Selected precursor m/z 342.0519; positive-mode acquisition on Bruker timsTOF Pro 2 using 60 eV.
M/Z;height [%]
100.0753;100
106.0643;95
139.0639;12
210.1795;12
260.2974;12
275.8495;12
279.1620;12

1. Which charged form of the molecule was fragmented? [M+Na]+
2. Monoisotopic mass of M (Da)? 319.0611
3. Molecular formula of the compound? C16H14ClNO4
4. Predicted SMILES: O=C(O)c1coc(C(=O)NCC2(c3ccccc3Cl)CC2)c1
